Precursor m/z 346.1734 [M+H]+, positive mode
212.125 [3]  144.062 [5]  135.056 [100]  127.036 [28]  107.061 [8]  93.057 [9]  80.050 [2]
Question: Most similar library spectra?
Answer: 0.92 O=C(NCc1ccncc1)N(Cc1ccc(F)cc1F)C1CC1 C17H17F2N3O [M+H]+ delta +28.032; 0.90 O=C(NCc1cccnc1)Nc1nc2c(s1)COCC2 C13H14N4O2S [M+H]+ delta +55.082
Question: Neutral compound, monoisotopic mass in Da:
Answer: 345.1653
Question: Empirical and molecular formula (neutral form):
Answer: C19H21F2N3O
Question: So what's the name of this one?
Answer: 3-cyclopentyl-3-[(2,5-difluorophenyl)methyl]-1-[(pyridin-4-yl)methyl]urea
Question: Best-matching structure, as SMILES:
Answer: O=C(NCc1ccncc1)N(Cc1cc(F)ccc1F)C1CCCC1
Question: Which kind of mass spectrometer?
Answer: Bruker timsTOF Pro 2
Question: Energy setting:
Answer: 40 eV
Question: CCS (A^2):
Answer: 185.7
